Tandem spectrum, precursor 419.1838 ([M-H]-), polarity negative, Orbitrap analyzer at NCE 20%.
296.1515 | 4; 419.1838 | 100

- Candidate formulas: C22H24N6O3 (+0.2 ppm), C15H30ClN8O2P (-1.7 ppm), C13H32N4O9S (+4.9 ppm); 74 CHNOPSFCl formulas within 5 ppm
- Candidate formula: C22H24N6O3
- Proposed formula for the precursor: C22H23N6O3-
- Fragment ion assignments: 296.1515 C16H18N5O-
- What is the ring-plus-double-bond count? 14
- Assigned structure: Nc1c(C(=O)NCc2ccco2)c2nc3ccccc3nc2n1CCN1CCOCC1
